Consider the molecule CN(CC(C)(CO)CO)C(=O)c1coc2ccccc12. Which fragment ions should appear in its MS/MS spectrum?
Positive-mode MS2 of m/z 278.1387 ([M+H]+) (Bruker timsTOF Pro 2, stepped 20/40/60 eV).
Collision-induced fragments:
m/z 89.039 (28)  116.108 (11)  117.034 (4)  145.029 (100)  260.129 (37)  278.139 (16).
